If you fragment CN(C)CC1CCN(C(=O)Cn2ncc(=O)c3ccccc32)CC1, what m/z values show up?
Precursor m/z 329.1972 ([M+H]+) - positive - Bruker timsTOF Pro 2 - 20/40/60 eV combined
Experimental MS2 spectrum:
Peak m/z  Relative intensity  annotation
77.039  0.09  C6H5+
96.081  0.16  C6H10N+
98.097  0.20  C6H12N+
104.050  0.05  C7H6N+
110.097  0.07  C7H12N+
132.045  0.57
159.056  0.30  C9H7N2O+
187.051  0.17  C10H7N2O2+
284.139  0.06  C16H18N3O2+
329.198  1.00  C18H25N4O2+
